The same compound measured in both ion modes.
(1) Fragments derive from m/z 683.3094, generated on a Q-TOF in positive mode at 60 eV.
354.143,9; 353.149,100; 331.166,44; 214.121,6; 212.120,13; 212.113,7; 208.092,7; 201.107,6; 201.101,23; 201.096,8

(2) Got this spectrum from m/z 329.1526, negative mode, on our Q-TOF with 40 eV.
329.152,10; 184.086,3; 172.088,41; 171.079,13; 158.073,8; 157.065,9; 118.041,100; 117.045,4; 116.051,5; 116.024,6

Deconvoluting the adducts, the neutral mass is 330.1601 from 683.3094 as [2M+Na]+, 330.1599 from 329.1526 as [M-H]-.
- What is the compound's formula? C19H18N6
- Formula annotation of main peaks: from the [M-H]- precursor, 172.088 C10H10N3-; 171.079 C10H9N3-; 158.073 C9H8N3-; 157.065 C9H7N3-; 118.041 C6H4N3-
- Connectivity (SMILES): C1C(Nc2ncccc2C#N)CCc2nnc(Cc3ccccc3)n21
